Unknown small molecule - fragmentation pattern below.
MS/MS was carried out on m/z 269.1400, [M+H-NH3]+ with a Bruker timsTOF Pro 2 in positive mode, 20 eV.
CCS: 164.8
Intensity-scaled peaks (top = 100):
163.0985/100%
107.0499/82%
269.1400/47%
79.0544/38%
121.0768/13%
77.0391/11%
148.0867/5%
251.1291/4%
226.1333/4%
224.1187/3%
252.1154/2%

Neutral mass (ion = [M+H-NH3]+): 269.1400 + 16.0193 = 285.1593 Da.
How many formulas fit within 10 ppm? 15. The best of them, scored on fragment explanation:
C15H19N5O +1.1 ppm, 100%
C12H20FN5O2 -2.9 ppm, 100%
C13H24N3O2P -4.7 ppm, 97%
Tied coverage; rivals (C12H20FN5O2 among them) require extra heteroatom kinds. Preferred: C15H19N5O, +1.1 ppm, RDBE 9.
Annotated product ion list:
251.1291 C15H15N4+, loss of water (H2O)
163.0985 C8H11N4+, loss of C7H6O
148.0867 C8H10N3+, loss of C7H7NO
121.0768 C7H9N2+, loss of C8H8N2O
79.0544 C6H7+, loss of C9H10N4O
77.0391 C6H5+, loss of C9H12N4O
Here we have rac-6-{5-[(1R,2R,4S,5S)-4-aminobicyclo[3.1.0]hexan-2-yl]-1,2,4-oxadiazol-3-yl}-N,N-dimethylpyridin-3-amine, C15H19N5O, whose SMILES is c1(-c2ccc(N(C)C)cn2)noc(C2CC(N)C3CC23)n1.
